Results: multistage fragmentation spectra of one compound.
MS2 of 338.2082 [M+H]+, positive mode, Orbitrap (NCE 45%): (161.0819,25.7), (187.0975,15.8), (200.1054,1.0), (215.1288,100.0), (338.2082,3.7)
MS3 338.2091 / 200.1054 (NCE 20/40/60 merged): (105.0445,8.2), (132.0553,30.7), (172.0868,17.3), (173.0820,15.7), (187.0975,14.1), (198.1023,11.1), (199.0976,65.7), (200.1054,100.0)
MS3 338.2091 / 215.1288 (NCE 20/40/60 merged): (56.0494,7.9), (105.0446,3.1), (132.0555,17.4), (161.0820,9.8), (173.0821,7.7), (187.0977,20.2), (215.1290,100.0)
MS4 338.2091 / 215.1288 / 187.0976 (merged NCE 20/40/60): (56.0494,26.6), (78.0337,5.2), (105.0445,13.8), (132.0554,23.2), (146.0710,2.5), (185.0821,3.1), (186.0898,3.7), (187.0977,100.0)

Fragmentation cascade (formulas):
C18H24N7+, minus C7H12N3 gives C11H12N4+
C18H24N7+, minus C6H9N3 gives C12H15N4+, minus C2H4 gives C10H11N4+
{"formula": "C18H23N7", "smiles": "Cc1cnc(N(C)C2CCCN(c3ncnc4c3ccn4C)C2)nc1"}
